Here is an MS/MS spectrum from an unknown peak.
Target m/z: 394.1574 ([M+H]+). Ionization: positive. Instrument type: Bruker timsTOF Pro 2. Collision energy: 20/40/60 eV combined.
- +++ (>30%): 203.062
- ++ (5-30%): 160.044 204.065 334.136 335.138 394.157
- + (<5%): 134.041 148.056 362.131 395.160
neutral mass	393.1489
precursor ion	C22H21FN3O3+
fragments	362.131 C21H17FN3O2+, 334.136 C20H17FN3O+, 203.062 C11H8FN2O+, 160.044 C9H5FN2+
neutral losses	CH4O (methanol) to 362.131
formula	C22H20FN3O3
rdbe	14
groups	ester; amide; methoxy; benzene ring; pyrazole; aryl fluoride
smiles	COC(=O)C1Cc2ccccc2CN1C(=O)c1cc(C)n(-c2cccc(F)c2)n1
